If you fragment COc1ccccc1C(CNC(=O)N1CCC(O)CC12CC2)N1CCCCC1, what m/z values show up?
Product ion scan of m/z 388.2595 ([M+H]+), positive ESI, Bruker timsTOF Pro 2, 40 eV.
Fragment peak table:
154.087, 100 | 150.092, 75 | 110.097, 58 | 128.108, 41 | 136.077, 37 |
109.065, 33 | 110.061, 25 | 93.071, 25 | 176.071, 19 | 81.071, 16 |
91.055, 15 | 303.171, 13 | 108.082, 12 | 77.039, 8 | 126.092, 7 |
82.066, 7
CCS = 197.7
